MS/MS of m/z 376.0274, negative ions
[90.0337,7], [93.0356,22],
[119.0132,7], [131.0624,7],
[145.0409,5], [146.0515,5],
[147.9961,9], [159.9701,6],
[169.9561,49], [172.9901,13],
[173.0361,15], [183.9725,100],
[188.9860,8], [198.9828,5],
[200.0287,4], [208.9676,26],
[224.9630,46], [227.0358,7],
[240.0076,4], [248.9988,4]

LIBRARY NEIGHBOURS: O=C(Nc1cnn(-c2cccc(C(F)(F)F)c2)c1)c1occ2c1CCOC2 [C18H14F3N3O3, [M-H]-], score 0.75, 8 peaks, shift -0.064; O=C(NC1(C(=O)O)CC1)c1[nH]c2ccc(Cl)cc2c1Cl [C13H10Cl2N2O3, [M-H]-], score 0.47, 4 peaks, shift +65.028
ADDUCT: [M-H]-
FORMULA: C17H13Cl2N3O3
FRAGMENTS: 208.9676 C9H3Cl2N2-, 173.0361 C9H5N2O2-, 172.9901 C9H2ClN2-, 93.0356 C6H5O-, 90.0337 C6H4N-
RDBE: 12
SMILES: O=C(Nc1cnn(-c2ccc(Cl)cc2Cl)c1)c1occ2c1CCOC2
INSTRUMENT: Bruker timsTOF Pro 2
COLLISION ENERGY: 60 eV
CCS: 192.4
